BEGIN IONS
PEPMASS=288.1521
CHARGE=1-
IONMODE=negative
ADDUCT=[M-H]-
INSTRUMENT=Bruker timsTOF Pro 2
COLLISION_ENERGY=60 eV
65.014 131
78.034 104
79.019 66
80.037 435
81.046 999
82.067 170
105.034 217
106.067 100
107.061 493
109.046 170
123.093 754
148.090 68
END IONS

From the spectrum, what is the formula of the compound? C16H20FN3O
Does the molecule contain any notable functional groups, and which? amide; benzene ring; pyrazole; aryl fluoride
Structure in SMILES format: c1cc(F)ccc1CCNC(=O)c1cc(CC(C)C)n[nH]1
